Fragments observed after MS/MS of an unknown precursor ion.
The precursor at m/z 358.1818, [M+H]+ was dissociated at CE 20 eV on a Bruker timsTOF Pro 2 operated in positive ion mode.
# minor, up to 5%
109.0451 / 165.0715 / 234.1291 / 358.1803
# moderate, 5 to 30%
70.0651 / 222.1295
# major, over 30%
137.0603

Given [M+H]+, one obtains M = 358.1818 - 1.0073 = 357.1745 Da.
formula_candidates=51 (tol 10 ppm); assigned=C21H24FNO3; error=+1.4 ppm; rdbe=10
Diagnostic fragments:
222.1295 C13H17FNO+, loss of C8H8O2
70.0651 C4H8N+, loss of C17H17FO3
Taken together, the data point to N-cyclopropyl-3-(2-fluorophenyl)-N-[(4-hydroxy-3-methoxyphenyl)methyl]-2-methylpropanamide (C21H24FNO3; COc1cc(CN(C(=O)C(C)Cc2ccccc2F)C2CC2)ccc1O).
The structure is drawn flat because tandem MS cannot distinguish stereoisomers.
